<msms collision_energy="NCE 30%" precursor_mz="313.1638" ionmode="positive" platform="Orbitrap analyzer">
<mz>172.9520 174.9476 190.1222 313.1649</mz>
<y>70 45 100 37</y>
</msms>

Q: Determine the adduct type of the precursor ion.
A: [M+Na]+
Q: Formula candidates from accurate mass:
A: C15H22N4O2 (+1.0 ppm), C8H22N10S (-1.3 ppm), C15H30OS2 (+2.7 ppm), C12H23FN4O3 (-2.9 ppm), C13H27N2O3P (-4.7 ppm); 6 CHNOPSFCl formulas within 5 ppm
Q: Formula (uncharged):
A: C15H22N4O2
Q: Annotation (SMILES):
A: Cc1noc(C)c1C(C)(C)NC(=O)c1cnn(C(C)C)c1
